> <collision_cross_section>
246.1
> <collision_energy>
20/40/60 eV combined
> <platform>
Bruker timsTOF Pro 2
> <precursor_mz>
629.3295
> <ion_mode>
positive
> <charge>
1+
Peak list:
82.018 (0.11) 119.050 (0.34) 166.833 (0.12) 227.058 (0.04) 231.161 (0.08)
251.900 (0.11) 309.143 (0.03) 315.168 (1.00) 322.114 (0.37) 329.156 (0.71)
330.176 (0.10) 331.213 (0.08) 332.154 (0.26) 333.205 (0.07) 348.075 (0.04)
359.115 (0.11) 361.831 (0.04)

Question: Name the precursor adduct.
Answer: [2M+H]+
Question: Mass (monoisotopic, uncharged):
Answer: 314.1606
Question: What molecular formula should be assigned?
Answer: C16H21F3N2O
